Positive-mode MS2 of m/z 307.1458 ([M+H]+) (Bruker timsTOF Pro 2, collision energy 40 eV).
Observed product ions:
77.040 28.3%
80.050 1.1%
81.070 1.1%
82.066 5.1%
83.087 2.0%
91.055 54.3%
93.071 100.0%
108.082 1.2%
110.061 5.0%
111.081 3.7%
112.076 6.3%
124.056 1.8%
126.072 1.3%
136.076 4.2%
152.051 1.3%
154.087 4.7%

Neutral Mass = 306.1380
Precursor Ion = C16H20FN2O3+
Fragments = 154.087 C8H12NO2+; 112.076 C6H10NO+; 111.081 C7H11O+; 82.066 C5H8N+
Formula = C16H19FN2O3
Rdbe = 8
Groups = amide; alcohol; benzene ring; piperidine; pyrrolidine; aryl fluoride
Smiles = Cc1cccc(NC(=O)C(=O)N2C3CCC2CC(O)C3)c1F
